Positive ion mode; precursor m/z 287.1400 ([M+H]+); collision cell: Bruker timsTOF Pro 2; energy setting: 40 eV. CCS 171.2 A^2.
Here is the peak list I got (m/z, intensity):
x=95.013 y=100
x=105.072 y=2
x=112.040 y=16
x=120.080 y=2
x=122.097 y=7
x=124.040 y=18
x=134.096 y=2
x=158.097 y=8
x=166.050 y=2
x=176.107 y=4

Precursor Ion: C16H19N2O3+
Fragments: 176.107 C11H14NO+; 158.097 C11H12N+; 124.040 C6H6NO2+; 122.097 C8H12N+; 112.040 C5H6NO2+; 95.013 C5H3O2+
Formula: C16H18N2O3
Groups: amide; benzene ring; furan
Smiles: Cc1ccc(NC(=O)CCNC(=O)c2ccco2)cc1C
